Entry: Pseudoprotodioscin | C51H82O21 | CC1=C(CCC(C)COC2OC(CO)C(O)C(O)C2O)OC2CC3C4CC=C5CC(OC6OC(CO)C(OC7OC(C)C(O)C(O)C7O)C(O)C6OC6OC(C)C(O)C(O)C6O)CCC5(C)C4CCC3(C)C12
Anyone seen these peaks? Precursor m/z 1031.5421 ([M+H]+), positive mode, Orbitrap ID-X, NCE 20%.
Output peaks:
71.0490, 29%
85.0282, 100%
129.0545, 68%
147.0648, 33%
229.1967, 19%
253.1961, 36%
271.2066, 39%
415.3221, 23%
